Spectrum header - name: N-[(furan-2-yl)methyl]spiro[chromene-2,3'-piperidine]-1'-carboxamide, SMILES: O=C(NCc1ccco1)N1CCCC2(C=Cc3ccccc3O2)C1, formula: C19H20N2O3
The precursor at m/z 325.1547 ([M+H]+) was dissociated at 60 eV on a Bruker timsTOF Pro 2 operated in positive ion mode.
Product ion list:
mz	Relative	annotation
80.050	0.287	C5H6N+
81.034	0.510	C5H5O+
82.066	0.286	C5H8N+
91.055	0.534	C7H7+
107.050	0.704	C7H7O+
108.082	0.262	C7H10N+
109.089	0.279	C7H11N+
115.055	0.246	C9H7+
127.055	0.286	C10H7+
128.063	0.280	C10H8+
129.071	0.376	C10H9+
131.050	0.832	C9H7O+
144.058	0.255	C10H8O+
157.066	0.299	C11H9O+
172.077	1.000	C11H10NO+
200.108	0.456	C13H14NO+
CCS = 169.8
